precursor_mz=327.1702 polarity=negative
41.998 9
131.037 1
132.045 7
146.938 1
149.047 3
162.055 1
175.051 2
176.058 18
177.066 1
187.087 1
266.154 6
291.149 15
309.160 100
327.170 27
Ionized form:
[M-H]-
From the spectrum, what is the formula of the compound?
C19H24N2O3
Note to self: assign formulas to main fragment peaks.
309.160 C19H21N2O2-; 291.149 C19H19N2O-; 176.058 C9H8N2O2-; 132.045 C8H6NO-; 41.998 CNO-
Classification:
Benzenoids > Benzene and substituted derivatives > Benzoic acids and derivatives
Substructures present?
amide, phenol, alcohol, secondary amine, benzene ring
Q: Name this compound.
labetalol
Give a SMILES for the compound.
CC(CCc1ccccc1)NCC(O)c1ccc(O)c(C(N)=O)c1
MS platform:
Orbitrap ID-X
Energy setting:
NCE 30
